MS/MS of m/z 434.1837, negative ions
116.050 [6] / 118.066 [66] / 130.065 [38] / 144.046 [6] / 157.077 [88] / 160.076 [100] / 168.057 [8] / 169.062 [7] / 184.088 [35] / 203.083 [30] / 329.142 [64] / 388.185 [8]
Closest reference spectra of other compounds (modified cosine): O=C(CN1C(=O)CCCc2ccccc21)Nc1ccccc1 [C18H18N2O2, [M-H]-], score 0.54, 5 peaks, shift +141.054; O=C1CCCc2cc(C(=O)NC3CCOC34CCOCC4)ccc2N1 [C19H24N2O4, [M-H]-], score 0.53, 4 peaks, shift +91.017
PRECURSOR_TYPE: [M+HCOO]-
Candidate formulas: C22H23N5O2 (+0.8 ppm), C18H28FNO7 (+1.3 ppm), C15H33Cl2N3O4 (+1.8 ppm), C19H27N5O2S (-7.8 ppm), C20H33Cl2NO2 (-8.6 ppm); 76 CHNOPSFCl formulas within 10 ppm
Formula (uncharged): C22H23N5O2
What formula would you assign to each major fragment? 329.142 C20H17N4O-; 160.076 C10H10NO-; 157.077 C10H9N2-; 130.065 C9H8N-; 118.066 C8H8N-
Resolved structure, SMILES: CC(=O)NCc1ccc(CNC(=O)N2Cc3cnn(-c4ccccc4)c3C2)cc1
Which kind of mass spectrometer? Bruker timsTOF Pro 2
Energy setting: 40 eV
CCS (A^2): 205.6
